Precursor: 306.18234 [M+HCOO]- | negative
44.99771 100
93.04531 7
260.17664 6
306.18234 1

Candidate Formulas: C15H23N3O (+0.1 ppm), C12H24FN3O2 (-4.3 ppm)
Formula: C15H23N3O
Fragments: 260.17664 C15H22N3O-; 93.04531 C5H5N2-
Name: N-(1-cyclohexylpropyl)-2-(pyrimidin-5-yl)acetamide
Smiles: C1CCCC(C(CC)NC(=O)Cc2cncnc2)C1
Instrument: Orbitrap ID-X
Collision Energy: merged NCE 15/20/60
